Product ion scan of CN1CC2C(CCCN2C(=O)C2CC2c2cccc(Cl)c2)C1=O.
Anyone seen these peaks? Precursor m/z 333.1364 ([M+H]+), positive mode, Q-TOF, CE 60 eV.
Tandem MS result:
89.0392=3
96.0811=3
115.0548=62
116.0626=68
124.0773=5
125.0157=6
126.0466=7
126.0916=3
143.0495=2
144.0578=100
155.1189=5
161.0161=11
